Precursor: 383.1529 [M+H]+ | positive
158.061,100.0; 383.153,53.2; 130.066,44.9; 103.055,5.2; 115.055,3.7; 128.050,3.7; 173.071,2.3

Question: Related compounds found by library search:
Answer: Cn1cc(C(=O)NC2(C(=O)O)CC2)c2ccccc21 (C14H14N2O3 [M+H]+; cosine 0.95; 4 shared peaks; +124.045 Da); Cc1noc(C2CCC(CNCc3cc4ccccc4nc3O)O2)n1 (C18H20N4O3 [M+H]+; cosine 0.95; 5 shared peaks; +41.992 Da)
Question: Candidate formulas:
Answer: C12H23F5N4O2S (-1.5 ppm), C22H23ClN2O2 (+2.1 ppm), C21H28Cl2O2 (-2.6 ppm), C16H22N4O7 (-8.4 ppm); 110 CHNOPSFCl formulas within 10 ppm
Question: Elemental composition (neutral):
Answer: C22H23ClN2O2
Question: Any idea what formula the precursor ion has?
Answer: C22H24ClN2O2+
Question: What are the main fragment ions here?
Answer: 158.061 C10H8NO+, 130.066 C9H8N+, 103.055 C8H7+
Question: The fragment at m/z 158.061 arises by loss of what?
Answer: C12H16ClNO
Question: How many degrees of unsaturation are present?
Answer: 12
Question: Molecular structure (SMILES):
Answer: CC1(C)COC(c2ccccc2Cl)CN1Cc1cc2ccccc2[nH]c1=O
Question: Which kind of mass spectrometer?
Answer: Bruker timsTOF Pro 2
Question: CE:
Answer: stepped 20/40/60 eV
Question: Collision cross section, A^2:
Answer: 188.5
